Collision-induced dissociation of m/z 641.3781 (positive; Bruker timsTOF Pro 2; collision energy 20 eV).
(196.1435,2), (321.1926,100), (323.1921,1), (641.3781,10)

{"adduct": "[2M+H]+", "formula": "C16H24N4O3", "fragments": "321.1926 C16H25N4O3+", "groups": "amide, lactam, piperidine", "smiles": "CC(C)c1nc(C2CCN(C(=O)C3CCNC(=O)C3)CC2)no1", "name": "4-{4-[5-(propan-2-yl)-1,2,4-oxadiazol-3-yl]piperidine-1-carbonyl}piperidin-2-one"}
